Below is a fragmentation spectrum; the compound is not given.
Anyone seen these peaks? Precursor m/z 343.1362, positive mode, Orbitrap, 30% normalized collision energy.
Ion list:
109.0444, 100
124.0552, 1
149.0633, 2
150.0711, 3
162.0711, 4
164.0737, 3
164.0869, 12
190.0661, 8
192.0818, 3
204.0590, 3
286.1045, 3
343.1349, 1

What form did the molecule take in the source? [M+H]+. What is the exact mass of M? 342.1292. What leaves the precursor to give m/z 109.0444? C11H11FN4O. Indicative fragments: 109.0444 = fluorobenzyl. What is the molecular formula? C18H16F2N4O. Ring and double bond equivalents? 12. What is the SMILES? Cc1ccc(F)cc1-n1nnc(C(=O)NCc2ccccc2F)c1C.
